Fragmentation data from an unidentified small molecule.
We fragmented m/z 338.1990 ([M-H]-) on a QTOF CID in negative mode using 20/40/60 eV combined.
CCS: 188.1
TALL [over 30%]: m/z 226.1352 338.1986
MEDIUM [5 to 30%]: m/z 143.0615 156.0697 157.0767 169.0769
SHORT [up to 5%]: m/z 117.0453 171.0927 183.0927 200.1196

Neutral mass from [M-H]-: 338.1990 + 1.0073 = 339.2063 Da.
Filtering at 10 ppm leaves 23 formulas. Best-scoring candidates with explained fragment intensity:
C19H25N5O +1.1 ppm, 99%
C11H29N7O3S +3.0 ppm, 84%
C12H30N5O4P +8.1 ppm, 75%
C19H25N5O accounts for the largest share of fragment intensity and is selected (+1.1 ppm, RDBE 10).
Explained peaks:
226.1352 C14H16N3-, loss of C5H8N2O
169.0769 C11H9N2-, loss of C8H15N3O
157.0767 C10H9N2-, loss of C9H15N3O
156.0697 C10H8N2-, loss of C9H16N3O
143.0615 C9H7N2-, loss of C10H17N3O
It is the C19H25N5O compound drawn as CC(C)c1noc(C(C)N2CCC(c3nc4ccccc4[nH]3)CC2)n1.
